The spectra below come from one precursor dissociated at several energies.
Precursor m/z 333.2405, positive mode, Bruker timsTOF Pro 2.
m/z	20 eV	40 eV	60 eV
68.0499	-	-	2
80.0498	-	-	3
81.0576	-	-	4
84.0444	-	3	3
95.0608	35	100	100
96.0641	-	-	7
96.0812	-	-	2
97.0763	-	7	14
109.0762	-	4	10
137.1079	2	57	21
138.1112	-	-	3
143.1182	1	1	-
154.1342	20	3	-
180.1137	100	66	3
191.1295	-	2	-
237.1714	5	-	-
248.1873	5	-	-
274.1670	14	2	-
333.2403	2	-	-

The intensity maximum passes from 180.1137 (C9H14N3O+) at low energy to 95.0608 (C5H7N2+) at high energy.
Which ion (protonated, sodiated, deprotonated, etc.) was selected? [M+H]+. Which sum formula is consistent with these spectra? C17H28N6O. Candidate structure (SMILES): CCCN(Cc1cnn(C)c1)C(=O)NC(C)Cn1nc(C)cc1C.
